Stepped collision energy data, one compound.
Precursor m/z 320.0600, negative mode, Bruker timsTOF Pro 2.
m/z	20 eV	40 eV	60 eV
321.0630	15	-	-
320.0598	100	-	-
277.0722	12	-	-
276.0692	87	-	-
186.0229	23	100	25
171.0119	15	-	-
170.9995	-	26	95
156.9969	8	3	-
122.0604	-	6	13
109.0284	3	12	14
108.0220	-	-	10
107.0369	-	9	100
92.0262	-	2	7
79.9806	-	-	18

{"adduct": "[M-H]-", "fragments": "276.0692 C14H14NO3S-, 186.0229 C7H8NO3S-, 171.0119 C7H7O3S-, 170.9995 C6H5NO3S-, 122.0604 C7H8NO-, 79.9806 H2NO2S-", "formula": "C15H15NO5S", "smiles": "COc1cccc(S(=O)(=O)NCc2ccc(C(=O)O)cc2)c1"}
